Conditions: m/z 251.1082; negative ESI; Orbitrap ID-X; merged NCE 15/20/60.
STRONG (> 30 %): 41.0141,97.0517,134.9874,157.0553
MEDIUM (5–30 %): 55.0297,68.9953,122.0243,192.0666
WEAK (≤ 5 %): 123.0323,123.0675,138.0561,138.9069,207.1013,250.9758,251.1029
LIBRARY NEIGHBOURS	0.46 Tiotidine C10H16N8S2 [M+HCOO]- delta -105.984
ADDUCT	[M-H]-
NEUTRAL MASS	252.1157
FORMULA	C10H16N6S
GROUPS	nitrile; guanidine; thioether; imidazole
SMILES	N(CCSCc1nc[nH]c1C)C(=NC)NC#N
NAME	cimetidine
